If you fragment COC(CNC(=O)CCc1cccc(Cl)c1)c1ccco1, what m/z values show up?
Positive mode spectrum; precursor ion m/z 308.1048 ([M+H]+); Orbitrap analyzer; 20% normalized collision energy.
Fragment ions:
high (over 30%)	110.060
mid (5 to 30%)	139.031 276.079
low (up to 5%)	167.026
